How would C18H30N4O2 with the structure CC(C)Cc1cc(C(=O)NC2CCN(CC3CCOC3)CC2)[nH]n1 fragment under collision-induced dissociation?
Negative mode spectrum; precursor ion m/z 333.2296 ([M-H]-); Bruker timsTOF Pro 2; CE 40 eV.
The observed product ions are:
123.0929	100
81.0466	63
333.2314	28
107.0620	11
82.0656	5
